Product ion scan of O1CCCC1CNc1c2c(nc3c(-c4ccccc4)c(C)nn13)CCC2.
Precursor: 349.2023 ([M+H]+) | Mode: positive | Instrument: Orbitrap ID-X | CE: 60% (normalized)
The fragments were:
s [over 30%]: 43.018 [C2H3O+] 67.054 [C5H7+] 85.064 [C5H9O+] 265.144 [C16H17N4+]
m [5 to 30%]: 57.069 [C4H9+] 109.075 157.075 [C10H9N2+] 224.118 [C14H14N3+] 238.134 [C15H16N3+] 248.118 [C16H14N3+] 250.121 349.202 [C21H25N4O+]
